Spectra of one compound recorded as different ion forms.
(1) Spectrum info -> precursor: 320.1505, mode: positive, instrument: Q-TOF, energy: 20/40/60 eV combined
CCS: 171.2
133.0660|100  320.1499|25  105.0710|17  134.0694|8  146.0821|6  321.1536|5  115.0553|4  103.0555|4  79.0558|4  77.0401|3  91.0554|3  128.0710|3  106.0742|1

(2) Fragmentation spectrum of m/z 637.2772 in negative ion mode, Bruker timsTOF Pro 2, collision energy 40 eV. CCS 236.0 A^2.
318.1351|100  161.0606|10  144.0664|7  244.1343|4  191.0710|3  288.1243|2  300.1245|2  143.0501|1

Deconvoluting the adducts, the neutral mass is 319.1432 from 320.1505 as [M+H]+; 319.1422 from 637.2772 as [2M-H]-.
1. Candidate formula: C17H21NO5
2. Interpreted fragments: from the [M+H]+ precursor, 146.0821 C6H12NO3+, 133.0660 C9H9O+, 115.0553 C9H7+, 105.0710 C8H9+, 103.0555 C8H7+
3. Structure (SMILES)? C(C(=O)N1CCOC(CC(=O)O)C1)C1OCCc2ccccc21
